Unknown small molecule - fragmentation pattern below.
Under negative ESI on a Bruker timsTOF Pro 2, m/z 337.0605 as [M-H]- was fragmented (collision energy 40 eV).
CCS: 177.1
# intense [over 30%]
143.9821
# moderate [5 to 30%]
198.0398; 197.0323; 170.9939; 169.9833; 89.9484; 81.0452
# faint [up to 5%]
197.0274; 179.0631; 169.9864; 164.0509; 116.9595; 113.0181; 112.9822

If [M-H]- is correct, the neutral compound is 337.0605 + 1.0073 = 338.0678 Da.
A 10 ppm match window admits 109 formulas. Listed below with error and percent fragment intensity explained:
C16H19ClN2S2 -0.1 ppm, 98%
C11H16F2N4O2S2 -1.5 ppm, 100%
C14H15FN4OS2 +1.9 ppm, 100%
Peak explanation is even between C14H15FN4OS2 and C11H16F2N4O2S2. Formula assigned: C14H15FN4OS2 (+1.9 ppm, RDBE 9).
Given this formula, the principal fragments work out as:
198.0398 C9H9FNOS-, loss of C5H5N3S
143.9821 C4H4N2S2-, loss of C10H10FN2O
Annotated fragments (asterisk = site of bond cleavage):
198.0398 *SCC(=O)NCc1ccc(F)cc1
Best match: O=C(CSc1nnc(NC2CC2)s1)NCc1ccc(F)cc1 [C14H15FN4OS2]
